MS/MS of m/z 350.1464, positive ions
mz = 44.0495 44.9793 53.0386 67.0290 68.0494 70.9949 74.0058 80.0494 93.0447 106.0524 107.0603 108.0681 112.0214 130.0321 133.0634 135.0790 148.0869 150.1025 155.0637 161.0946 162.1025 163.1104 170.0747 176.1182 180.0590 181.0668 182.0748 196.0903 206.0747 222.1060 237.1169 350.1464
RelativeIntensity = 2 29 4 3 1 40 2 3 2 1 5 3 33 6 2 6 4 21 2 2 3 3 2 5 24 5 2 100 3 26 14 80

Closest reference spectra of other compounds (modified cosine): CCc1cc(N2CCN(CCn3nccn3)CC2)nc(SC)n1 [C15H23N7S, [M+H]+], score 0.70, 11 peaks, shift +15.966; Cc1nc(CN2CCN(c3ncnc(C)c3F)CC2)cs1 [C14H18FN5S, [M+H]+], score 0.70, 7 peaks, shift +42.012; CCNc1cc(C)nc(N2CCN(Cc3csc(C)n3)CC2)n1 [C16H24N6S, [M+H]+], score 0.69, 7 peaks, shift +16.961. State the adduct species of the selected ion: [M+H]+. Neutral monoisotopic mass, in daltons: 349.1395. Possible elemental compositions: C16H23N5S2 (-1.0 ppm), C13H27ClF2NO3P (+1.7 ppm), C13H24N3O6P (-3.3 ppm); 30 CHNOPSFCl formulas within 5 ppm. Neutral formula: C16H23N5S2. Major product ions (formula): 222.1060 C11H16N3S+; 196.0903 C9H14N3S+; 180.0590 C8H10N3S+; 112.0214 C5H6NS+; 44.9793 CHS+. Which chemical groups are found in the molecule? tertiary amine, thioether, piperazine, thiazole, pyrimidine. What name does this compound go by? 4-ethyl-6-{4-[(2-methyl-1,3-thiazol-4-yl)methyl]piperazin-1-yl}-2-(methylsulfanyl)pyrimidine. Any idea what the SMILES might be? CCc1cc(N2CCN(Cc3csc(C)n3)CC2)nc(SC)n1. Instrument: Orbitrap ID-X, MSn scans merged into one pseudo-MS2. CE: NCE 20/40/45/60 merged.
